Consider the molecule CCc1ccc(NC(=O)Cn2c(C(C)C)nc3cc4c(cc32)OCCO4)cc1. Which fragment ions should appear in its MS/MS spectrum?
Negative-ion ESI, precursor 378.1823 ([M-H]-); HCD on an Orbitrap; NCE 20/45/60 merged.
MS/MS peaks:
major: 203.0822 [C11H11N2O2-]	378.1822 [C22H24N3O3-]
moderate: 160.0270	188.0582 [C10H8N2O2-]	189.0659 [C10H9N2O2-]	217.0981 [C12H13N2O2-]	229.0614 [C12H9N2O3-]	257.0931 [C14H13N2O3-]
